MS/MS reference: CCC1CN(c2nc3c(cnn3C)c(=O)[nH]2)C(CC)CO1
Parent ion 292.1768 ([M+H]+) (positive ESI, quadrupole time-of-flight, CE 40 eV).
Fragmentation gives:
MID-SIZE PEAKS, 5 to 30%	135.067, 166.072 [C6H8N5O+], 177.114
BIG PEAKS, over 30%	220.119 [C10H14N5O+], 124.051, 292.177 [C14H22N5O2+], 149.046 [C6H5N4O+], 178.073 [C7H8N5O+]
